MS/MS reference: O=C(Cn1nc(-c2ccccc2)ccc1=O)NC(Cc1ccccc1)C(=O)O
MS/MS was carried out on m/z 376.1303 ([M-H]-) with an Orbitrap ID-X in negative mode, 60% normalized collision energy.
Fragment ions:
118.0653 | 1000 (C8H8N-)
157.0520 | 488
147.0439 | 465
41.9979 | 323 (CNO-)
171.0551 | 296 (C10H7N2O-)
158.0598 | 208 (C10H8NO-)
164.0704 | 177 (C9H10NO2-)
72.0083 | 166 (C2H2NO2-)
82.0164 | 146
142.0651 | 128 (C10H8N-)
91.0544 | 118 (C7H7-)
52.0186 | 102
232.1114 | 86
41.0027 | 57 (C2HO-)
82.0290 | 42 (C4H4NO-)
116.0496 | 38 (C8H6N-)
83.0243 | 36
170.0598 | 35 (C11H8NO-)
173.0706 | 31 (C10H9N2O-)
175.0863 | 27
